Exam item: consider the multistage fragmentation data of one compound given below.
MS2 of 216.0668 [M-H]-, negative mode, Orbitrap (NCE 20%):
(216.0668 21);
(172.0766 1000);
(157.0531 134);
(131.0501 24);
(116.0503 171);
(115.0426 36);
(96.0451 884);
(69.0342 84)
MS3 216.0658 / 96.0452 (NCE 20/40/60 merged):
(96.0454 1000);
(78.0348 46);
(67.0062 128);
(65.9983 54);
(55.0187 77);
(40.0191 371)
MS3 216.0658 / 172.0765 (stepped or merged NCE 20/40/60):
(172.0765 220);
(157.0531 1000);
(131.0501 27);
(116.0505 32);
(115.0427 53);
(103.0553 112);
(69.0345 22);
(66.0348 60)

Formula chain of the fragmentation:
C12H10NO3-, minus C7H4O2 gives C5H6NO-
C12H10NO3-, minus CO2 gives C11H10NO-
From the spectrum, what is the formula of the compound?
C12H11NO3
Canonical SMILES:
CCc1onc(-c2ccccc2)c1C(=O)O
